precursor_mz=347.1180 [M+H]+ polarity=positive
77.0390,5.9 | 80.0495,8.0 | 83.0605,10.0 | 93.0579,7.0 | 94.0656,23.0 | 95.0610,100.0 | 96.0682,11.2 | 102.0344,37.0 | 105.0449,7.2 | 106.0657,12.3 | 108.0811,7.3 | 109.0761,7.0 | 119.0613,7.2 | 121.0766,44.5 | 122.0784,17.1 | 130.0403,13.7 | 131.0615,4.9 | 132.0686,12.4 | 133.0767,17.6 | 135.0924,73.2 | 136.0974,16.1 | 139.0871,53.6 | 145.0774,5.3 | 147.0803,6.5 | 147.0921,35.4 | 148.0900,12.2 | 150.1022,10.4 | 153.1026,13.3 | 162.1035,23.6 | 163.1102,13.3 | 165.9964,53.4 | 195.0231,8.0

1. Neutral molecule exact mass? 346.1100
2. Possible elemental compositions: C11H21F2N2O6P (+0.6 ppm), C16H18N4O3S (+2.2 ppm), C13H16F2N4O5 (+5.3 ppm), C16H15FN4O4 (+8.6 ppm), C12H20F2O9 (+9.2 ppm); 91 CHNOPSFCl formulas within 10 ppm
3. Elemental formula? C16H18N4O3S
4. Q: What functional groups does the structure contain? alcohol, nitrile, sulfonamide, benzene ring, pyrrolidine, pyrazole
5. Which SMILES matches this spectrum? Cn1cc(C2CN(S(=O)(=O)c3ccccc3C#N)CC2CO)cn1
6. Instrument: Bruker timsTOF Pro 2
7. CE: 40 eV
8. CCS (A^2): 177.7
